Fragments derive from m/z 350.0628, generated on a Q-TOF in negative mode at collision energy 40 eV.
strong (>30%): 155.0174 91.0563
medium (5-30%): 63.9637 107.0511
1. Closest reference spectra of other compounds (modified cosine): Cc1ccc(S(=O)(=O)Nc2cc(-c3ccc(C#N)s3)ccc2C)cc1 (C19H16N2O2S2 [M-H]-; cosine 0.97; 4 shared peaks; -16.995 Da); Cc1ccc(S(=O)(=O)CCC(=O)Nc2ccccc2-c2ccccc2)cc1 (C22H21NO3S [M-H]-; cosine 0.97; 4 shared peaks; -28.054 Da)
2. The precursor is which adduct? [M-H]-
3. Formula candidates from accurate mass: C17H18ClNO3S (+1.4 ppm), C15H14F5NOS (-4.4 ppm), C11H20ClF2NO5S (-5.1 ppm); 110 CHNOPSFCl formulas within 10 ppm
4. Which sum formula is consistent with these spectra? C17H18ClNO3S
5. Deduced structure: O=C(CCS(=O)(=O)c1ccc(C)cc1)Nc1cccc(Cl)c1C
6. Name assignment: N-(3-chloro-2-methylphenyl)-3-(4-methylbenzenesulfonyl)propanamide
